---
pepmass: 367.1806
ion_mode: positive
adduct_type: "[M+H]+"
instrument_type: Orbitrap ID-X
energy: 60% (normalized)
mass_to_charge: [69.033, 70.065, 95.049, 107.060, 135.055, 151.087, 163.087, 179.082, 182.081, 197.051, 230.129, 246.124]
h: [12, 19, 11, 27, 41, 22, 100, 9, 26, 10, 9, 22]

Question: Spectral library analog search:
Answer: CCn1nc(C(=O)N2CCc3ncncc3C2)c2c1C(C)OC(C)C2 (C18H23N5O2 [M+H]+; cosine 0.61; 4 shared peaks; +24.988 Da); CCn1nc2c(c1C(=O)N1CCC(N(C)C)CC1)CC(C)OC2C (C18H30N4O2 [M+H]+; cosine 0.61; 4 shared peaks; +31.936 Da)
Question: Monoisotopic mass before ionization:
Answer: 366.1726
Question: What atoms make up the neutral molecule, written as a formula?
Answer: C17H26N4O3S
Question: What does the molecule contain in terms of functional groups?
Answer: sulfonamide
Question: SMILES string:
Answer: CCn1c(C)c(-c2nc(C3CC3)no2)c(S(=O)(=O)NCC(C)C)c1C
Question: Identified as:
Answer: 4-(3-CYCLOPROPYL-1,2,4-OXADIAZOL-5-YL)-1-ETHYL-2,5-DIMETHYL-N-(2-METHYLPROPYL)-1H-PYRROLE-3-SULFONAMIDE
